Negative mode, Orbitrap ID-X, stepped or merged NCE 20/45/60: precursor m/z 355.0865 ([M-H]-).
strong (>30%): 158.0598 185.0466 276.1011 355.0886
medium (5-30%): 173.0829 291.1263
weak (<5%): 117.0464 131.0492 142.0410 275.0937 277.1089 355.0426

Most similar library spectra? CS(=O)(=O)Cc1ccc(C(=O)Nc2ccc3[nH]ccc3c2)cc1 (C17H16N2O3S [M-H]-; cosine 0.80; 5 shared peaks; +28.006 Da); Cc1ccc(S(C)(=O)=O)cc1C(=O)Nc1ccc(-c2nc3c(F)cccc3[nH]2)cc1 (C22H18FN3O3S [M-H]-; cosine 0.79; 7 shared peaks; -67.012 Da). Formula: C17H16N4O3S. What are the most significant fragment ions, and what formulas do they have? 277.1089 C16H13N4O-; 276.1011 C16H12N4O-; 185.0466 C9H5N4O-. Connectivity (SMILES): c1cc(CS(C)(=O)=O)ccc1C(=O)Nc1cccc(-c2ncn[nH]2)c1.
